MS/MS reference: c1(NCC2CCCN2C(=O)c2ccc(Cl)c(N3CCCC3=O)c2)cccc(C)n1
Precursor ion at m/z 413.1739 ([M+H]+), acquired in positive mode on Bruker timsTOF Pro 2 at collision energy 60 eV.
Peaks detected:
91.0183; 3 "C6H3O+"
92.0500; 5 "C6H6N+"
109.0766; 3 "C6H9N2+"
121.0767; 3 "C7H9N2+"
130.0657; 3 "C9H8N+"
133.0765; 2 "C8H9N2+"
157.0526; 2
158.0604; 100 "C10H8NO+"
159.0323; 5
172.0763; 3 "C11H10NO+"
186.0553; 92 "C11H8NO2+"
194.0008; 4 "C9H5ClNO2+"
194.0373; 3 "C10H9ClNO+"
222.0320; 54 "C11H9ClNO2+"
227.0818; 2 "C13H11N2O2+"
269.1288; 42 "C16H17N2O2+"
359.1873; 19 "C22H23N4O+"
CCS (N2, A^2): 197.6
